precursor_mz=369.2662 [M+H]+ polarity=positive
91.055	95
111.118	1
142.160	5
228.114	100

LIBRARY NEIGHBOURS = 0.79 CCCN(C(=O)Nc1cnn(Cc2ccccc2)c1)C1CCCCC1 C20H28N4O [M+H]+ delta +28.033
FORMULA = C22H32N4O
DIAGNOSTIC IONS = 91.055 = benzyl/tropylium
SMILES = CN(C(=O)NCCc1nccn1Cc1ccccc1)C1CCC(C)(C)CC1
INSTRUMENT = Bruker timsTOF Pro 2
COLLISION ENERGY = 40 eV
CCS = 202.2
